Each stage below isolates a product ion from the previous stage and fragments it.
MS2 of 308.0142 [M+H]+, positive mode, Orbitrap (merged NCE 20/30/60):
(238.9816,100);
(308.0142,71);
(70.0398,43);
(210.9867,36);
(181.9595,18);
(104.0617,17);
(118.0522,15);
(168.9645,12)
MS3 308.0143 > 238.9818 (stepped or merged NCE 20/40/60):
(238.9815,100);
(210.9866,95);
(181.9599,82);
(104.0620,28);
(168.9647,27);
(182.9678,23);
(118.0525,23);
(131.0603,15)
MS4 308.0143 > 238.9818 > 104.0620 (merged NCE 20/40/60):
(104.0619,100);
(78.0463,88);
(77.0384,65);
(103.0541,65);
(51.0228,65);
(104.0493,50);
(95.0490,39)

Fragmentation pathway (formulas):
C11H11BrN5O+ -(C2H3N3)-> C9H8BrN2O+
Write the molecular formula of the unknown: C11H10BrN5O
Any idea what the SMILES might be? O=C(Cn1cncn1)NN=Cc1cccc(Br)c1
